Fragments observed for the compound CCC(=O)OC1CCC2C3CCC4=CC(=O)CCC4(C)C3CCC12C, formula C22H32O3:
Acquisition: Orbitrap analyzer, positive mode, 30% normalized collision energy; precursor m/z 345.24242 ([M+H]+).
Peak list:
m/z;intensité [%];attribution
97.06454;100;C6H9O+
109.06456;69;C7H9O+
57.03334;21;C3H5O+
175.14822;15;C13H19+
253.19519;12;C19H25+
271.20590;12;C19H27O+
123.00789;10;
